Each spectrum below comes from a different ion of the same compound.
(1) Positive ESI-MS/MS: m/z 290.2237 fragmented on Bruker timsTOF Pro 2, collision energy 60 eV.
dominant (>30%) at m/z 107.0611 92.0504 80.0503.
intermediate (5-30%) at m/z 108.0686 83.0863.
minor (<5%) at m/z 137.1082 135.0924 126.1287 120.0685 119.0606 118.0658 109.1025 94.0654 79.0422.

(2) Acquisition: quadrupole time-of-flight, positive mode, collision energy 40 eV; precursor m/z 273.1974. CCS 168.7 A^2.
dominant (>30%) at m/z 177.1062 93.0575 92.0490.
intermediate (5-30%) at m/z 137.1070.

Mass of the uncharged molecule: 289.2164 from 290.2237 as [M+H]+; 289.2167 from 273.1974 as [M+H-NH3]+.
Formula	C17H27N3O
Fragments	from the [M+H]+ precursor, 108.0686 C6H8N2+; 107.0611 C6H7N2+; 92.0504 C6H6N+; 83.0863 C6H11+; 80.0503 C5H6N+
Smiles	CCN(Cc1ccncc1)C(=O)C(N)CC1CCCCC1
